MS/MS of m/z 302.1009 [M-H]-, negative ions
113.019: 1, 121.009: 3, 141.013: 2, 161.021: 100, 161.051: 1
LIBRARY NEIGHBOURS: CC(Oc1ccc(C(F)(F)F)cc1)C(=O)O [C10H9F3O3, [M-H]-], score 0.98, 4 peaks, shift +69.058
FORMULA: C14H16F3NO3
SMILES: O=C(NCCOc1cccc(C(F)(F)F)c1)C1(O)CCC1
INSTRUMENT: Bruker timsTOF Pro 2
COLLISION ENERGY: 40 eV
CCS: 178.5
